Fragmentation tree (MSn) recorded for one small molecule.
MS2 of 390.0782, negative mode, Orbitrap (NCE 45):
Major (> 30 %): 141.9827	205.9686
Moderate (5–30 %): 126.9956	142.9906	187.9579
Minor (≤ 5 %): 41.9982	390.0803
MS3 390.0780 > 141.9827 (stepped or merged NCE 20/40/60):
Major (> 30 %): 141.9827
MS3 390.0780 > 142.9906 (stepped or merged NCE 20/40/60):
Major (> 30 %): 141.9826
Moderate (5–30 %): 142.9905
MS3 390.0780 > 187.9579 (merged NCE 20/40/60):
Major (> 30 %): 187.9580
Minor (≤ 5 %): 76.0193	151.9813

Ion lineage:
C16H21ClNO6S- -(C10H18O4)-> C6H3ClNO2S-
- Which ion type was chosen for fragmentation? [M-H]-
- State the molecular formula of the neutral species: C16H22ClNO6S
- Translate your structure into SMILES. COCC(C)Oc1ccc(Cl)cc1S(=O)(=O)NC(=O)C1CCCOC1
